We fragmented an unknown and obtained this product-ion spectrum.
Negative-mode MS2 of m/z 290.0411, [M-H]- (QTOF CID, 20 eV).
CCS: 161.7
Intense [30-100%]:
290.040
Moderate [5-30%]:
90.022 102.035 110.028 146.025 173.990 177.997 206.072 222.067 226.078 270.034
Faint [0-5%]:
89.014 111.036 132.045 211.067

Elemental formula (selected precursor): C13H9FN3O2S-
Can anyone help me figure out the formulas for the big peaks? 177.997 C8H4NO2S-, 173.990 C5H3FN2O2S-, 102.035 C7H4N-
Neutral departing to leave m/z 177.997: C5H5FN2
Which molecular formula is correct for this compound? C13H10FN3O2S
Hydrogen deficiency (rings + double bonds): 10
Give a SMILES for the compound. N#Cc1ccc(CS(=O)(=O)Nc2ncccc2F)cc1
